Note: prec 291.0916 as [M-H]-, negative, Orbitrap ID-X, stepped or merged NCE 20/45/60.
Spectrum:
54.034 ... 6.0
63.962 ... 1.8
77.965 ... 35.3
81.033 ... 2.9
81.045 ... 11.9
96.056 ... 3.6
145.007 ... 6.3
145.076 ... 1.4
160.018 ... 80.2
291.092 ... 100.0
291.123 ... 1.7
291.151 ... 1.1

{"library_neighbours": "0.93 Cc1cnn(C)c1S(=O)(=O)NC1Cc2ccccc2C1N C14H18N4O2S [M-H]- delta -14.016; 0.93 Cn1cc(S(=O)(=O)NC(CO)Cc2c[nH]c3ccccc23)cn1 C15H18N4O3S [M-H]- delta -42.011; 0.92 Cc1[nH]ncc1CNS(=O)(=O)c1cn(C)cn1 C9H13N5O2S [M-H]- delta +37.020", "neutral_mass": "292.0994", "candidate_formulas": "C11H18FN2O4P (+0.2 ppm), C13H16N4O2S (-1.8 ppm), C13H22ClO3P (-2.2 ppm), C15H17ClN2O2 (+3.5 ppm), C21H12N2 (-4.0 ppm); 21 CHNOPSFCl formulas within 5 ppm", "formula": "C13H16N4O2S", "precursor_ion": "C13H15N4O2S-", "smiles": "Cn1nccc1S(=O)(=O)NC1Cc2ccccc2C1N"}
